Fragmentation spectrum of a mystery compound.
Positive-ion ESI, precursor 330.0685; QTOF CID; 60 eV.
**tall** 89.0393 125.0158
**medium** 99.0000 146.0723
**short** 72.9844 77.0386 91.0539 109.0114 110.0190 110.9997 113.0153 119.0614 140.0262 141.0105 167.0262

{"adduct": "[M+H]+", "formula": "C13H16ClN3O3S", "smiles": "CC(C)(C)c1nc(NS(=O)(=O)c2ccc(Cl)cc2C)no1"}
